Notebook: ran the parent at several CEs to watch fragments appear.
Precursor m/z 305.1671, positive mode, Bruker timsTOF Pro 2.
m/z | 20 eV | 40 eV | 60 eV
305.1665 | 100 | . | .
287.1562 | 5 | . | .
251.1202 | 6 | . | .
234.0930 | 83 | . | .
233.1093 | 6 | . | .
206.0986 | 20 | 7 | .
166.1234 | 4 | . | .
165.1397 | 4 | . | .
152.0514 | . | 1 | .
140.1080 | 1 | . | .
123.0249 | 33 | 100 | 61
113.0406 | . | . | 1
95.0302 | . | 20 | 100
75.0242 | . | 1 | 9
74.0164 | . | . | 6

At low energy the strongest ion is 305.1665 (C17H22FN2O2+), but at high energy 95.0302 (C6H4F+) outgrows it.
1. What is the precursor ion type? [M+H]+
2. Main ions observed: 234.0930 C13H13FNO2+; 206.0986 C12H13FNO+; 123.0249 C7H4FO+; 95.0302 C6H4F+
3. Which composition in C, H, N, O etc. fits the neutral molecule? C17H21FN2O2
4. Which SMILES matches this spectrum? Fc1cccc(C(=O)N2CCCC(C(=O)NCC3CC3)C2)c1
